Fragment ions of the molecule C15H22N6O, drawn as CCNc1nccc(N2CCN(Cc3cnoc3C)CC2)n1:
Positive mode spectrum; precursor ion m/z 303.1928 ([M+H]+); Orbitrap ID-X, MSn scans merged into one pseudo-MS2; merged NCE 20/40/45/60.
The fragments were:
strong (>30%): 165.1134 191.1290 208.1557 303.1930
medium (5-30%): 44.0494 54.0337 96.0441 111.0664 121.0759 137.0820 139.0977 163.0977
